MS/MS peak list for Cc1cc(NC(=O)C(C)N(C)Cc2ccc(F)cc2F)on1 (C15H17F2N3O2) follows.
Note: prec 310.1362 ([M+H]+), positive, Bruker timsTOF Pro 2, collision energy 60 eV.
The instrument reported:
101.020 9
107.029 7 C7H4F+
127.036 100 C7H5F2+
CCS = 168.5
